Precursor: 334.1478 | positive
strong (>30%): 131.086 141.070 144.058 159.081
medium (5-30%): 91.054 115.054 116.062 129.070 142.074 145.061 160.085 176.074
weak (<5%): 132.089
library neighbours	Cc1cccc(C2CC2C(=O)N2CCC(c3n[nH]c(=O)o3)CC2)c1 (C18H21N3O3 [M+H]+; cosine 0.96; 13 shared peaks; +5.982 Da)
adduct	[M+H]+
neutral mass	333.1399
formula	C18H23NO3S
fragments	159.081 C11H11O+, 144.058 C10H8O+, 141.070 C11H9+
diagnostic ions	91.054 = benzyl/tropylium
groups	amide; sulfone; benzene ring
name	N-(1,1-dioxo-1lambda6-thiolan-3-yl)-2-(3-methylphenyl)-N-(prop-2-en-1-yl)cyclopropane-1-carboxamide
smiles	C=CCN(C(=O)C1CC1c1cccc(C)c1)C1CCS(=O)(=O)C1
instrument	Bruker timsTOF Pro 2
collision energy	20/40/60 eV combined
ccs	181.1
